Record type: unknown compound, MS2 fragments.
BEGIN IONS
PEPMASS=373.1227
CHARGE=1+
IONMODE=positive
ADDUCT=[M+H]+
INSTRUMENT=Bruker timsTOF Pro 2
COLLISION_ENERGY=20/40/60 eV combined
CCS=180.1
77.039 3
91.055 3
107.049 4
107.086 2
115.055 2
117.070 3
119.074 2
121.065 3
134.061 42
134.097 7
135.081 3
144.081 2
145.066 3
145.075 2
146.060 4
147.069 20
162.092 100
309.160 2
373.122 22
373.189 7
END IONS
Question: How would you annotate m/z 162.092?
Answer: C10H12NO+
Question: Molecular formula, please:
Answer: C19H20N2O4S
Question: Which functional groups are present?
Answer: lactam, aniline nitrogen, sulfonamide, benzene ring
Question: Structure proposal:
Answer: Cc1ccc2c(c1)N(S(=O)(=O)c1ccc3c(c1)C(=O)NCC3)CC(C)O2
Question: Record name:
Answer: 7-[(2,6-dimethyl-3,4-dihydro-2H-1,4-benzoxazin-4-yl)sulfonyl]-1,2,3,4-tetrahydroisoquinolin-1-one
